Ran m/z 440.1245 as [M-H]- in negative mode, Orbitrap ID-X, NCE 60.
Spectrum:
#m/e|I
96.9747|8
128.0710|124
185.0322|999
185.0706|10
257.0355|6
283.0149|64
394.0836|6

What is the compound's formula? C20H22F3N3O3S. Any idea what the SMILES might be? FC(F)(F)c1cccc(Nc2nc(CC(=O)N3CCC(C(=O)OCC)CC3)cs2)c1.
